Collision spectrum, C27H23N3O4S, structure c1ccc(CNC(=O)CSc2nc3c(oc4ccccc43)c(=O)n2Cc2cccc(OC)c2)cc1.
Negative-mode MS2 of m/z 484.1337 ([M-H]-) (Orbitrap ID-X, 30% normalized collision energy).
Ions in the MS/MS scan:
High [30-100%]: 230.0145 [C11H6N2O2S-], 321.0870
Mid [5-30%]: 351.0798 [C19H15N2O3S-], 410.1505
